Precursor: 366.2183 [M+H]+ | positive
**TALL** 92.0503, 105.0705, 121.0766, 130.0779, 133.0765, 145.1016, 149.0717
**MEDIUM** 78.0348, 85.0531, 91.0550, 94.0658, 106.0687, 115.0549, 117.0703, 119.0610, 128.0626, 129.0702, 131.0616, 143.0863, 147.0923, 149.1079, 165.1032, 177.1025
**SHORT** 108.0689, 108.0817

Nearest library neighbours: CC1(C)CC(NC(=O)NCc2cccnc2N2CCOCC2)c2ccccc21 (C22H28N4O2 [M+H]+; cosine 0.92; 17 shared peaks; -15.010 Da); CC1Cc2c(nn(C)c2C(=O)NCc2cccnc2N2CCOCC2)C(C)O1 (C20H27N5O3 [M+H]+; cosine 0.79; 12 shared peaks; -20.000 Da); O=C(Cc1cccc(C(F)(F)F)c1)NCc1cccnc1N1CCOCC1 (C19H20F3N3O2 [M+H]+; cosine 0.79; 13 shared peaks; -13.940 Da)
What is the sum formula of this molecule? C22H27N3O2
Fragment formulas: 149.0717 C8H9N2O+, 145.1016 C11H13+, 133.0765 C8H9N2+, 130.0779 C10H10+, 129.0702 C10H9+, 121.0766 C7H9N2+, 105.0705 C8H9+, 92.0503 C6H6N+
What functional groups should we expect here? amide; benzene ring; pyridine; morpholine
Structure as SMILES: Cc1cc(C)cc(C2(C(=O)NCc3cccnc3N3CCOCC3)CC2)c1
Name: 1-(3,5-dimethylphenyl)-N-{[2-(morpholin-4-yl)pyridin-3-yl]methyl}cyclopropane-1-carboxamide
Instrument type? Bruker timsTOF Pro 2
CE: 60 eV
CCS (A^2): 197.7
